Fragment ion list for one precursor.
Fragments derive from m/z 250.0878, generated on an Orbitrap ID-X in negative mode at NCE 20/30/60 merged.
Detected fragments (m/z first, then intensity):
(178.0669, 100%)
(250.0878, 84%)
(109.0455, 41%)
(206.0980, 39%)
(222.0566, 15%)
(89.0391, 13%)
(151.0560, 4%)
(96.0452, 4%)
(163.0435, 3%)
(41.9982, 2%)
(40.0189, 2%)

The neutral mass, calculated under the [M-H]- assumption, is 250.0878 + 1.0073 = 251.0951 Da.
Searched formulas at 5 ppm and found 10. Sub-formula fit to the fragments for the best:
C7H15FN5O2P +1.3 ppm, 76%
C13H14FNO3 -2.8 ppm, 100%
C6H11F2N7O2 +3.4 ppm, 76%
C13H14FNO3 (-2.8 ppm, RDBE 7) gives the best fit to the product ions.
Annotated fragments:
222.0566 C11H9FNO3-, loss of ethylene (C2H4)
206.0980 C12H13FNO-, loss of carbon dioxide (CO2)
178.0669 C10H9FNO-, loss of C3H4O2
109.0455 C7H6F-, loss of C6H7NO3
89.0391 C7H5-, loss of C6H8FNO3
Fragments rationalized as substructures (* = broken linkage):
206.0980 *C1(NC(=O)c2cc(C)cc(F)c2)CCC1
109.0455 *c1cc(C)cc(F)c1
89.0391 *c1cc(*)cc(C)c1
Taken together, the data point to Cc1cc(F)cc(C(=O)NC2(C(=O)O)CCC2)c1 (C13H14FNO3).
